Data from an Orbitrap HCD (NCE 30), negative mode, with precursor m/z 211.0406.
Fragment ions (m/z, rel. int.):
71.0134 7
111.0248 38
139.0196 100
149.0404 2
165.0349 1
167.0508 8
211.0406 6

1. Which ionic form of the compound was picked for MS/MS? [M-H]-
2. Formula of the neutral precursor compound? C10H9FO4
3. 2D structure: O=C(O)C1CC(O)c2cc(F)ccc2O1
